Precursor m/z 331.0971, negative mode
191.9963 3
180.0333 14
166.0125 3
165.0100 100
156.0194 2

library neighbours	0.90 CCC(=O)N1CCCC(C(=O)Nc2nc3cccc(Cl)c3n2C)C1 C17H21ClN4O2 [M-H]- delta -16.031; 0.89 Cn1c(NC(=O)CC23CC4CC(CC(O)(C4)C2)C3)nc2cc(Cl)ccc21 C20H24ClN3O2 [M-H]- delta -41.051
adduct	[M-H]-
formula	C16H17ClN4O2
fragments	191.9963 C8H3ClN3O-; 180.0333 C8H7ClN3-
smiles	Cn1c(NC(=O)C2CC(=O)N(C3CC3)C2)nc2cc(Cl)ccc21
instrument	Bruker timsTOF Pro 2
collision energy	60 eV
ccs	182.7
